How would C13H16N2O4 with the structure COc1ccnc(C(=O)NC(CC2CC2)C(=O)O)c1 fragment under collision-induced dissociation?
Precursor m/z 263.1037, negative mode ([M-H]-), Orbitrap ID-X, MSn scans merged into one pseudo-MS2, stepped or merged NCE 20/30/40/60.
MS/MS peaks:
big peaks [above 30% of base peak]	94.0297 [C5H4NO-],219.1133 [C12H15N2O2-],263.1029 [C13H15N2O4-]
mid-size peaks [5-30%]	80.0504 [C5H6N-],159.0921 [C10H11N2-],189.1029 [C11H13N2O-]
small peaks [below 5%]	78.0348 [C5H4N-],108.0453 [C6H6NO-],203.0824 [C11H11N2O2-]
